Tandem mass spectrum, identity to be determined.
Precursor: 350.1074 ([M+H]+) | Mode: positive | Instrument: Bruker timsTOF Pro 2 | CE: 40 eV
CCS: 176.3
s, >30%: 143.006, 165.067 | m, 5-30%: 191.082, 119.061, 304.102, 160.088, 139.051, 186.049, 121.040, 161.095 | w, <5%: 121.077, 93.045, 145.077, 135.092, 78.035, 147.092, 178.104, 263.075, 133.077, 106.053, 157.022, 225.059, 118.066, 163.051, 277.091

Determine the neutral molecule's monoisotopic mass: 349.0993. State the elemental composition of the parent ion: C17H18ClFN3O2+. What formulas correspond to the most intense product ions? 191.082 C10H11N2O2+; 165.067 C8H9N2O2+; 143.006 C7H5ClF+. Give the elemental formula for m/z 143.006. C7H5ClF+. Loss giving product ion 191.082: C7H7ClFN. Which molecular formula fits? C17H17ClFN3O2. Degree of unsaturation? 10. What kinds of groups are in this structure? carboxylic acid, tertiary amine, aniline nitrogen, benzene ring, pyridine, piperazine, aryl fluoride. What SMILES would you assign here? O=C(O)c1cccc(N2CCN(Cc3c(F)cccc3Cl)CC2)n1.
